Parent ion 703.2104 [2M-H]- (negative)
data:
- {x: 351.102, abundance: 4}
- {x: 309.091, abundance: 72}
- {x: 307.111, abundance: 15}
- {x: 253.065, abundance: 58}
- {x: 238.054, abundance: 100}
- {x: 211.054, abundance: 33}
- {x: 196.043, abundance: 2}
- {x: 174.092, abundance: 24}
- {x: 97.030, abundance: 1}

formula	C16H20N2O5S
precursor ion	C32H39N4O10S2-
fragments	253.065 C11H13N2O3S-; 238.054 C11H12NO3S-; 211.054 C9H11N2O2S-; 174.092 C11H12NO-
smiles	CC(=O)N1CCCc2cc(S(=O)(=O)NC3CC(C(=O)O)C3)ccc21
instrument	Bruker timsTOF Pro 2
collision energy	60 eV
ccs	266.1
